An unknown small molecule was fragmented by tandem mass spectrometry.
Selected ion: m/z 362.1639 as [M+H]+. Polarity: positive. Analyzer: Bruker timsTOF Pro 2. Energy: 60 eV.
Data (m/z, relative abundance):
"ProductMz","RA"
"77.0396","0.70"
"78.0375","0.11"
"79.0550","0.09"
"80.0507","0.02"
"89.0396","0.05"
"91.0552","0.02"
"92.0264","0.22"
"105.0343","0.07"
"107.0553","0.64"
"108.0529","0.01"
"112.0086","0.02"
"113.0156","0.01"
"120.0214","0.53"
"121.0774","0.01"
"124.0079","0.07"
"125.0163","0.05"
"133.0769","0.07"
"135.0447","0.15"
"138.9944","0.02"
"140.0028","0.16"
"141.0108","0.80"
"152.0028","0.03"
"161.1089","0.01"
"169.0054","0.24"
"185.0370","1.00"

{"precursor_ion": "C19H25ClN3O2+", "formula": "C19H24ClN3O2", "groups": "methoxy; secondary amine; aniline nitrogen; benzene ring; pyridine; piperidine; aryl chloride", "smiles": "COc1cc(CNC2CCN(c3ccccn3)CC2)cc(Cl)c1OC"}
